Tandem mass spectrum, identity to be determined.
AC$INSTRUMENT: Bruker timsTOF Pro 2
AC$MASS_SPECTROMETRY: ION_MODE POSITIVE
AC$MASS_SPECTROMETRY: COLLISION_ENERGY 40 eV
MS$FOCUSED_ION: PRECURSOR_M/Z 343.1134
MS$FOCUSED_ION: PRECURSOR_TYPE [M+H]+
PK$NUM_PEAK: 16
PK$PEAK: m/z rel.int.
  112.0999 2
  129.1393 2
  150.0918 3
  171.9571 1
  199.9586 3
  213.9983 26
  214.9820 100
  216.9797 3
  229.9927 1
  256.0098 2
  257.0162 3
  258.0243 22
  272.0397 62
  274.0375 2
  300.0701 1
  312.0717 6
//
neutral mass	342.1055
formula	C14H23BrN4O
smiles	CC(C)c1n[nH]c(C(=O)N2CCN(C)C(C)C2C)c1Br
